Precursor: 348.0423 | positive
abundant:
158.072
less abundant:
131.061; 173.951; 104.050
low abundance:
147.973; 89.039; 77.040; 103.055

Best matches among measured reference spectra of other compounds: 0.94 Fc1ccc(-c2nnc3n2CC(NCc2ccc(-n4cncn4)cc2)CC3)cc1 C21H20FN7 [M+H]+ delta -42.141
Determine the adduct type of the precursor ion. [M+H]+
Formulas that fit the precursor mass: C18H12ClF2NS (+0.9 ppm), C9H17NO9S2 (+1.6 ppm), C15H11Cl2N5O (+2.8 ppm), C11H3F2N9O3 (+6.7 ppm), C16H5F4N3O2 (+9.3 ppm); 112 CHNOPSFCl formulas within 10 ppm
Top-ranked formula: C15H11Cl2N5O
Substructure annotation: amide, benzene ring, pyridine, aryl chloride
In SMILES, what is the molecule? O=C(NCc1cccc(-n2cncn2)c1)c1c(Cl)cncc1Cl
Structure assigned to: 3,5-dichloro-N-{[3-(1H-1,2,4-triazol-1-yl)phenyl]methyl}pyridine-4-carboxamide
Instrument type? Bruker timsTOF Pro 2
CE: 40 eV
CCS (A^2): 181.1
